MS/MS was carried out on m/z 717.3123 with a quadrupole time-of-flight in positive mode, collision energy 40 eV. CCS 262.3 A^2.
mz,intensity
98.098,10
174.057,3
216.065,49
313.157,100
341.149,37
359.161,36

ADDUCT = [2M+H]+
FORMULA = C19H22N2O5
GROUPS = carboxylic acid, amide, imide, benzene ring
NAME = 1-[3-(5-methyl-1,3-dioxo-2,3-dihydro-1H-isoindol-2-yl)propanamido]cyclohexane-1-carboxylic acid
SMILES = C1CCCCC1(NC(=O)CCN1C(=O)c2ccc(C)cc2C1=O)C(=O)O
